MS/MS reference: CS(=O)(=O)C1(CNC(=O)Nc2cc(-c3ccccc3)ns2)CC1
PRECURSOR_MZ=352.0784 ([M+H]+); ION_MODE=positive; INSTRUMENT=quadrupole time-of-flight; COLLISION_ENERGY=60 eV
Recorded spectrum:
203.028	100 <C10H7N2OS+>
177.049	52 <C9H9N2S+>
160.022	24 <C9H6NS+>
150.038	15
148.022	8
136.022	5
123.027	9
121.011	5
117.058	5
109.011	6
106.065	10
104.050	4
99.986	25 <C3H2NOS+>
85.970	9
77.039	6 <C6H5+>
74.006	9 <C2H4NS+>
